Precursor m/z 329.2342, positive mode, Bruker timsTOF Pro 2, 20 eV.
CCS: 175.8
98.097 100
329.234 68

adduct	[M+H]+
neutral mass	328.2263
formula	C19H28N4O
smiles	CN1CCCC(N2CCN(CCOc3ccccc3C#N)CC2)C1
